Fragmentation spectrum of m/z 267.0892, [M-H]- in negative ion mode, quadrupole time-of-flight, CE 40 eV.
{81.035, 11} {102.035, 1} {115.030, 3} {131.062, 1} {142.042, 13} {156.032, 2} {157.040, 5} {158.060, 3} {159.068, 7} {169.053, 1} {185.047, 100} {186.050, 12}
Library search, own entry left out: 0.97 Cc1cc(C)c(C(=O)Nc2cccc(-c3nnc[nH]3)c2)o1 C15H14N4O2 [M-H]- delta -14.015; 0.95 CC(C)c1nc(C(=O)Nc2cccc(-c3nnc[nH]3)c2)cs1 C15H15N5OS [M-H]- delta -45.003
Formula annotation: C14H12N4O2
Determine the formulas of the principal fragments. 185.047 C9H5N4O-, 159.068 C8H7N4-, 158.060 C10H8NO-, 142.042 C8H4N3-, 81.035 C5H5O-
SMILES: c1(C(=O)Nc2cccc(-c3nnc[nH]3)c2)ccc(C)o1
